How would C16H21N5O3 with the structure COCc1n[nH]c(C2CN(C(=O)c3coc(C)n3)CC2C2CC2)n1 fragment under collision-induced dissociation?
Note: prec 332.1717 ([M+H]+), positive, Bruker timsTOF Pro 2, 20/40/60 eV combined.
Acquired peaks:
data = [(82.029,5),(110.024,64),(133.076,2),(134.097,4),(146.097,3),(162.104,6),(174.104,5),(194.129,4),(219.114,11),(246.124,2),(271.120,2),(272.141,8),(300.147,25),(332.173,100)]
